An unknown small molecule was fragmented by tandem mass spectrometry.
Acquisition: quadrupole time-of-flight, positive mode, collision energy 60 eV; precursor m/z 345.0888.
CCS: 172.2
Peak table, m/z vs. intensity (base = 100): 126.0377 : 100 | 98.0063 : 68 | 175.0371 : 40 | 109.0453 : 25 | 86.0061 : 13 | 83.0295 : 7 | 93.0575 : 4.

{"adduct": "[M+H]+", "formula": "C15H15F3N2O2S", "groups": "amide, benzene ring, thiazole, trifluoromethyl", "smiles": "CCC(NC(=O)Cc1cccc(OC(F)(F)F)c1)c1nccs1", "name": "N-[1-(1,3-thiazol-2-yl)propyl]-2-[3-(trifluoromethoxy)phenyl]acetamide"}
